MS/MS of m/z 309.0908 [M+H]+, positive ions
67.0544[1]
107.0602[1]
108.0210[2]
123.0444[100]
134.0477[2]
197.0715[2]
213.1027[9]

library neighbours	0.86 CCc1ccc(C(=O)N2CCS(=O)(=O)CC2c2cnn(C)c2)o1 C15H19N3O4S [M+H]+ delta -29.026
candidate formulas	C14H22ClFS2 (-0.1 ppm), C14H13F5O2 (-0.2 ppm), C14H16N2O4S (+1.4 ppm), C12H18F2N2OS2 (+2.1 ppm), C17H12F4O (+3.6 ppm); 63 CHNOPSFCl formulas within 10 ppm
formula	C14H16N2O4S
smiles	CCc1ccc(C(=O)Nc2ccccc2NS(C)(=O)=O)o1
instrument	Bruker timsTOF Pro 2
collision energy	40 eV
ccs	168.1
